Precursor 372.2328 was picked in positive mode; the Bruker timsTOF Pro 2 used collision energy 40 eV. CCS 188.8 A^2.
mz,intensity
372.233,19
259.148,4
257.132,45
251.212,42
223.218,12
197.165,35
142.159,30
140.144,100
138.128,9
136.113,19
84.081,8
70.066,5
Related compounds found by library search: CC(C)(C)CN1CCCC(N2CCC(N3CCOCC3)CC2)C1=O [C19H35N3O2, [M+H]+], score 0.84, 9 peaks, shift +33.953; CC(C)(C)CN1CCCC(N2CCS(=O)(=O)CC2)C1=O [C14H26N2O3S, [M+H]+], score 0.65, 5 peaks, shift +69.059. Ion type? [M+H]+. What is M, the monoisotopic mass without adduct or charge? 371.2243. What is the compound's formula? C18H33N3O3S. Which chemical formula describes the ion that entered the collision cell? C18H34N3O3S+. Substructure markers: 84.081 = tetrahydropyridinium (piperidine type). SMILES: CC(C)(C)CN1CCCC(N2CCC(N3CCCS3(=O)=O)CC2)C1=O.
